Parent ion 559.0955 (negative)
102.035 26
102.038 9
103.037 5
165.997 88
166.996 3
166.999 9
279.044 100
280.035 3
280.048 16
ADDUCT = [2M-H]-
FORMULA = C12H12N2O4S
FRAGMENTS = 279.044 C12H11N2O4S-, 165.997 C7H4NO2S-, 102.035 C7H4N-
SMILES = N#Cc1cccc(S(=O)(=O)N2CCCC2C(=O)O)c1
NAME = 1-(3-cyanobenzenesulfonyl)pyrrolidine-2-carboxylic acid
INSTRUMENT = Bruker timsTOF Pro 2
COLLISION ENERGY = stepped 20/40/60 eV
CCS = 218.3
